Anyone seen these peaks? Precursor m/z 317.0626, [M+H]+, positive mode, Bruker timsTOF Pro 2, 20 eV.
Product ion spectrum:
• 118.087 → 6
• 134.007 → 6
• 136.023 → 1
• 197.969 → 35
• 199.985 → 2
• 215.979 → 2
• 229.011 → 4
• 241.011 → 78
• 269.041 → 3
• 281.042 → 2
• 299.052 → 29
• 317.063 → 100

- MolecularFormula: C12H16N2O4S2
- What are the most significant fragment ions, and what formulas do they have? 299.052 C12H15N2O3S2+, 241.011 C9H9N2O2S2+, 197.969 C7H4NO2S2+
- What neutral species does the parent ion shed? H2O (water) to 299.052
- Top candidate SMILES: CN(CC(CO)CO)S(=O)(=O)c1cnc2ccsc2c1
